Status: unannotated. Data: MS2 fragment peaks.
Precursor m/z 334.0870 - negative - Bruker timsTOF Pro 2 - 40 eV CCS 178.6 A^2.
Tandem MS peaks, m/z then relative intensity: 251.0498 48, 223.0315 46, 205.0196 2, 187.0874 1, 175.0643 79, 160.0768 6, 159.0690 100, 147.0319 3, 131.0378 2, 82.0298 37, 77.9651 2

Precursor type [M-H]-; M(neutral) = 334.0870 + 1.0073 = 335.0943 Da.
There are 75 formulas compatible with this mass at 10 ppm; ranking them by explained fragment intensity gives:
C15H17N3O4S +0.9 ppm, 100%
C12H18FN3O5S -2.5 ppm, 100%
C9H18N7O3PS +4.0 ppm, 100%
C13H22NO5PS -4.0 ppm, 100%
Tied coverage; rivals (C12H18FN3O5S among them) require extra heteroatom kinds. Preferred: C15H17N3O4S, +0.9 ppm, RDBE 9.
Consistent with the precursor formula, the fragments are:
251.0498 C11H11N2O3S-, loss of C4H5NO
160.0768 C10H10NO-, loss of C5H6N2O3S
159.0690 C10H9NO-, loss of C5H7N2O3S
82.0298 C4H4NO-, loss of C11H12N2O3S
Identified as N-[(5-methyl-1,3-oxazol-2-yl)methyl]-2-oxo-2,3,4,5-tetrahydro-1H-1-benzazepine-7-sulfonamide (C15H17N3O4S); SMILES: c12ccc(S(=O)(=O)NCc3ncc(C)o3)cc1CCCC(=O)N2
